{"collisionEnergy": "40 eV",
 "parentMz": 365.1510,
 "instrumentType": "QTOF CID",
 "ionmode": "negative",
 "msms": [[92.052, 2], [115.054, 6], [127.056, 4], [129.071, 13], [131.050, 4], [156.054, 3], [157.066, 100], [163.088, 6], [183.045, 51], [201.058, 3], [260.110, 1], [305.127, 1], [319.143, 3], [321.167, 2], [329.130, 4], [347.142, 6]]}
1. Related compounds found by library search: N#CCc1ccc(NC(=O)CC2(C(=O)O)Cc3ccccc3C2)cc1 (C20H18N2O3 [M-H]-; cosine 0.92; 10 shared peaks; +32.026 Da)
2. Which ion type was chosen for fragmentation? [M-H]-
3. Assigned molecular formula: C21H22N2O4
4. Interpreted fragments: 183.045 C12H7O2-, 157.066 C11H9O-, 129.071 C10H9-
5. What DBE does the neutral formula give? 12
6. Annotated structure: c1cc(NC(=O)CC2(C(=O)O)Cc3ccccc3C2)ccc1CNC(C)=O
7. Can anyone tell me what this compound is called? 2-({[4-(acetamidomethyl)phenyl]carbamoyl}methyl)-2,3-dihydro-1H-indene-2-carboxylic acid
